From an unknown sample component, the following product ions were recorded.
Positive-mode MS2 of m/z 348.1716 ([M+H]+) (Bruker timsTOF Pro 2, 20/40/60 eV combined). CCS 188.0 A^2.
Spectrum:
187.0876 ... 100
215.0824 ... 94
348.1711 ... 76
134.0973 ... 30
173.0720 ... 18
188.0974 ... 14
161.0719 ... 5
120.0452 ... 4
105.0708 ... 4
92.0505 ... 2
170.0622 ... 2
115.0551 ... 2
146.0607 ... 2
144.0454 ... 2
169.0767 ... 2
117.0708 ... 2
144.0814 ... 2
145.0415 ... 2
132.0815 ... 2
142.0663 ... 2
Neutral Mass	347.1634
Precursor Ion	C21H22N3O2+
Fragments	215.0824 C12H11N2O2+, 188.0974 C11H12N2O+, 187.0876 C11H11N2O+, 173.0720 C10H9N2O+, 134.0973 C9H12N+
Formula	C21H21N3O2
Rdbe	13
Groups	amide; benzene ring; pyrimidine
Smiles	O=C(CCCc1nc2ccccc2c(=O)[nH]1)N1CCc2ccccc2C1
